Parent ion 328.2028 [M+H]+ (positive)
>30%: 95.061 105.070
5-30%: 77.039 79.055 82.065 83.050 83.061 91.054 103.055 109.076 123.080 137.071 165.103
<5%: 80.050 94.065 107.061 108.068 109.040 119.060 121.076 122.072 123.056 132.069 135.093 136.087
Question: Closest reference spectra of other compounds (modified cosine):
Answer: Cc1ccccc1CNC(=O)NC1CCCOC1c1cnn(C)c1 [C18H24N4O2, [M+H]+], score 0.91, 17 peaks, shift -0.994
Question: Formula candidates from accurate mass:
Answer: C14H28F3N3S (-0.2 ppm), C16H26FN3O3 (-0.9 ppm), C19H25N3O2 (+2.6 ppm), C13H27F2N3O4 (-4.4 ppm), C16H26F5N (-9.2 ppm); 28 CHNOPSFCl formulas within 10 ppm
Question: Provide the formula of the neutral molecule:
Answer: C19H25N3O2
Question: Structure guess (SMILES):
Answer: CC(CC(=O)NC1CCCOC1c1cnn(C)c1)c1ccccc1
Question: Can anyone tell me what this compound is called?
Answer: N-[(2R,3S)-2-(1-methyl-1H-pyrazol-4-yl)oxan-3-yl]-3-phenylbutanamide
Question: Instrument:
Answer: Bruker timsTOF Pro 2
Question: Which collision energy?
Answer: 60 eV
Question: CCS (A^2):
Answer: 173.2
